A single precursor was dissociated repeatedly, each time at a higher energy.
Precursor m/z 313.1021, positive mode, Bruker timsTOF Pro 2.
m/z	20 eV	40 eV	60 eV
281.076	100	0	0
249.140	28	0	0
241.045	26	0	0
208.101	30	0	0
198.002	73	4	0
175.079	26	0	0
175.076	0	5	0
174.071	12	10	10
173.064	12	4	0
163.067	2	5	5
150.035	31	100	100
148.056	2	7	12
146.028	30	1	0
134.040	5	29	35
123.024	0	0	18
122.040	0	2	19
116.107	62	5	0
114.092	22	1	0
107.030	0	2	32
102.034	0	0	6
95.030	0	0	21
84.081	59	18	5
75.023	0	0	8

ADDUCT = [M+H]+
FRAGMENTS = 281.076 C13H14FN2O2S+, 241.045 C10H10FN2O2S+, 198.002 C8H5FNO2S+, 134.040 C8H5FN+, 116.107 C6H14NO+, 114.092 C6H12NO+, 84.081 C5H10N+
FORMULA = C14H17FN2O3S
NAME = 4-fluoro-N-(2-methoxyethyl)-N-(prop-2-en-1-yl)-1H-indole-3-sulfonamide
SMILES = C=CCN(CCOC)S(=O)(=O)c1c[nH]c2cccc(F)c12
